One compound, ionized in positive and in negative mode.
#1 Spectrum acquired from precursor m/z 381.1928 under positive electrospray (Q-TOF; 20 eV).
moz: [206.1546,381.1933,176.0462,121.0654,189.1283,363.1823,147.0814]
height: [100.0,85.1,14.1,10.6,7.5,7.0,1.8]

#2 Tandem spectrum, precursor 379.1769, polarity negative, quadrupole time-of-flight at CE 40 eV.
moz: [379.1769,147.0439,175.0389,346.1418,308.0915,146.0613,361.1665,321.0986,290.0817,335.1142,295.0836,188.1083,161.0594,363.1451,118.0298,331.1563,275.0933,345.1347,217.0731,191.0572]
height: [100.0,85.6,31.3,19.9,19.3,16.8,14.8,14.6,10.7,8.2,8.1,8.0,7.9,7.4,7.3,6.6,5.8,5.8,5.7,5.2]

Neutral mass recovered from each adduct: 380.1855 from 381.1928 as [M+H]+, 380.1842 from 379.1769 as [M-H]-.
formula	C21H24N4O3
fragments	from the [M+H]+ precursor, 363.1823 C21H23N4O2+; 206.1546 C13H20NO+; 189.1283 C13H17O+; 176.0462 C8H6N3O2+; 121.0654 C8H9O+
smiles	COc1ccc(C2CCCCCN2C(=O)c2cnc3c(cnn3C)c2O)cc1
name	5-[2-(4-methoxyphenyl)azepane-1-carbonyl]-1-methyl-1H-pyrazolo[3,4-b]pyridin-4-ol
